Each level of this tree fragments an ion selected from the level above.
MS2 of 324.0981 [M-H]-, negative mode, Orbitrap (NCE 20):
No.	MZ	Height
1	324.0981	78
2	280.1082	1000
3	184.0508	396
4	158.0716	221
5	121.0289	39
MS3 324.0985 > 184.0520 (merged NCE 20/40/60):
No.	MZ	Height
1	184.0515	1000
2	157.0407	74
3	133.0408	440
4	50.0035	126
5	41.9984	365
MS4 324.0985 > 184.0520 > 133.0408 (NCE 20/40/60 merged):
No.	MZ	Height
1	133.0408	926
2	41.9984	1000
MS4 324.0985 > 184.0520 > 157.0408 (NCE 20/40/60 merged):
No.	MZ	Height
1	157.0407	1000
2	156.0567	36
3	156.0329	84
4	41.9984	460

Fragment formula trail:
C17H14N3O4- -(C7H8O3)-> C10H6N3O- -(C3HN)-> C7H5N2O-
C17H14N3O4- -(C7H8O3)-> C10H6N3O- -(CHN)-> C9H5N2O-
FORMULA: C17H15N3O4
SMILES: Cc1ccc(CC(=O)Nc2cccc(-n3ccc(C(=O)O)n3)c2)o1
